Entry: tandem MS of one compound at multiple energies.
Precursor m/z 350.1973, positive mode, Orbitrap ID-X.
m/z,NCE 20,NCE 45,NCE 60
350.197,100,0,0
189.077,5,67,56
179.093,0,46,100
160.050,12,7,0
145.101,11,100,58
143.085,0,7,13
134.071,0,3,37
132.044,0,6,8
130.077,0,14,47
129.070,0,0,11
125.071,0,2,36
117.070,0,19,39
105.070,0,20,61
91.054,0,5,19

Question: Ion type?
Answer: [M+H]+
Question: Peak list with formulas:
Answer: 189.077 C9H9N4O+; 160.050 C8H6N3O+; 145.101 C11H13+; 143.085 C11H11+; 130.077 C10H10+; 129.070 C10H9+; 117.070 C9H9+; 105.070 C8H9+
Question: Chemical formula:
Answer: C20H23N5O
Question: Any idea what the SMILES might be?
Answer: Cc1cc(C)n2nc(CC(=O)N3CCCC3c3ccccc3C)nc2n1
